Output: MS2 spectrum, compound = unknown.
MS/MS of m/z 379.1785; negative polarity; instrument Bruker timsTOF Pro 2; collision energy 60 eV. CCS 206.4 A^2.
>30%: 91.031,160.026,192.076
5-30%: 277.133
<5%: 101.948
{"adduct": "[M-H]-", "formula": "C21H24N4O3", "smiles": "COc1ccc(Cn2ncc(C)c2NC(=O)c2cccn2C2CC2)cc1OC"}
